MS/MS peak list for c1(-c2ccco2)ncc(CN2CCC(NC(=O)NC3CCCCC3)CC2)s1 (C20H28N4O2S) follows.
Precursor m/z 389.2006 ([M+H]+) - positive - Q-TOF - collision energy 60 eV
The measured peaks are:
[
70.9949 : 13
94.0290 : 5 C5H4NO+
120.0446 : 8 C7H6NO+
164.0169 : 100 C8H6NOS+
166.0141 : 5
]
